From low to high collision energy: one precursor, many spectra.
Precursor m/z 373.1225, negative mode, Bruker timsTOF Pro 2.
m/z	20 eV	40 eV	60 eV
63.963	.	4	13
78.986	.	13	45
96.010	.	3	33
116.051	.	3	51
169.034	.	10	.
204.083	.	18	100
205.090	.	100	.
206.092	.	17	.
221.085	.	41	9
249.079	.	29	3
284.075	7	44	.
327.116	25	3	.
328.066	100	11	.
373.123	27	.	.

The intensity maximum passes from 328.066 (C17H14NO4S-) at low energy to 204.083 (C15H10N-) at high energy.
Q: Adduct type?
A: [M-H]-
Q: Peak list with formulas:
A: 328.066 C17H14NO4S-, 327.116 C18H19N2O2S-, 284.075 C16H14NO2S-, 249.079 C16H11NO2-, 204.083 C15H10N-, 169.034 C8H9O2S-, 116.051 C8H6N-, 78.986 CH3O2S-
Q: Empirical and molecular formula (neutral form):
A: C19H22N2O4S
Q: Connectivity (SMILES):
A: Cc1ccc(C(=O)NC(C(=O)N(C)C)c2ccccc2)cc1S(C)(=O)=O
